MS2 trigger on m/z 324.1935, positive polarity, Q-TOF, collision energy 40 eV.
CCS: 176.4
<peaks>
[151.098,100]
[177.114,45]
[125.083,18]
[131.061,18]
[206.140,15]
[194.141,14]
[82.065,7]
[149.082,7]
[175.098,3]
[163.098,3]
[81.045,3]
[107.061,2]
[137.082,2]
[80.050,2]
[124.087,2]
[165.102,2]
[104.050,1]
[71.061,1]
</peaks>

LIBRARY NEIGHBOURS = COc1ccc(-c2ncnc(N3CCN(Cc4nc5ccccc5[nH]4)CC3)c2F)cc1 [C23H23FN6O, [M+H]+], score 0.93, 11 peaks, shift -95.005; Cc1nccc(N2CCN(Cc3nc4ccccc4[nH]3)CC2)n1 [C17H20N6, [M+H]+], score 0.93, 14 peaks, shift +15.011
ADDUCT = [M+H]+
FORMULA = C17H21N7
FRAGMENTS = 206.140 C10H16N5+, 177.114 C9H13N4+, 151.098 C7H11N4+, 131.061 C8H7N2+, 125.083 C5H9N4+
NAME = 6-{4-[(1H-1,3-benzodiazol-2-yl)methyl]piperazin-1-yl}-N-methylpyrimidin-4-amine
SMILES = N1(c2cc(NC)ncn2)CCN(Cc2nc3ccccc3[nH]2)CC1
